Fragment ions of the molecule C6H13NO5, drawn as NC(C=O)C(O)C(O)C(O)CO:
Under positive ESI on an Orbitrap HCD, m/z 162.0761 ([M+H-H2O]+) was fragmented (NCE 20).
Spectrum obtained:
Ion m/z	INTENSITY
44.0494	124
56.0493	76
60.0442	451
68.0493	37
69.0333	67
70.0649	42
72.0442	999
81.0168	93
84.0442	388
85.0282	244
86.0599	48
96.0442	67
97.0283	45
98.0599	89
114.0548	52
126.0549	83
127.0389	42
144.0656	115
162.0763	274
